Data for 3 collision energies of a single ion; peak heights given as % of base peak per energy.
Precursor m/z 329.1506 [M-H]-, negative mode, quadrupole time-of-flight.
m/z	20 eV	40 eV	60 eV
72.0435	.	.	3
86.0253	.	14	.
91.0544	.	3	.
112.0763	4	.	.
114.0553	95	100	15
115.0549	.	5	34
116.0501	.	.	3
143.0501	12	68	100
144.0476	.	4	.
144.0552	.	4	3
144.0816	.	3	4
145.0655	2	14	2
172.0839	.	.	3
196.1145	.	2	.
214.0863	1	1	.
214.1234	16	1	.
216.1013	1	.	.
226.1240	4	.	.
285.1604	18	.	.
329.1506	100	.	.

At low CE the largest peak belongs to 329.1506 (C18H21N2O4-); by high CE, 143.0501 (C10H7O-) is largest.
FRAGMENTS: 285.1604 C17H21N2O2-; 214.1234 C14H16NO-; 145.0655 C10H9O-; 143.0501 C10H7O-; 115.0549 C9H7-; 114.0553 C5H8NO2-; 86.0253 C3H4NO2-
FORMULA: C18H22N2O4
SMILES: CC(=O)N1CCc2ccccc2C1CC(=O)N(CC(=O)O)C1CC1
